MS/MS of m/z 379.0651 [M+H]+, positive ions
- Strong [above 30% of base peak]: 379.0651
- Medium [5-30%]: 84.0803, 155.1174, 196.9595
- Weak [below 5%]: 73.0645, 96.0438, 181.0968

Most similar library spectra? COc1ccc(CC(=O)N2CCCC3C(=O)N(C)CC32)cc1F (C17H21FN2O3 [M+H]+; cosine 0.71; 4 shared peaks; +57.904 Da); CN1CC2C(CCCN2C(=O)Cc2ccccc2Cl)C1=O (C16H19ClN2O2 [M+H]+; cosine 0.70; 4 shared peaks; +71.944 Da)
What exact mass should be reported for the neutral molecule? 378.0579
Neutral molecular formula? C17H19BrN2O3
Top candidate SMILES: O=C1CC2(CCN(C(=O)C3COc4ccc(Br)cc43)CC2)CN1
Which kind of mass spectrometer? Orbitrap ID-X
CE: 20% (normalized)
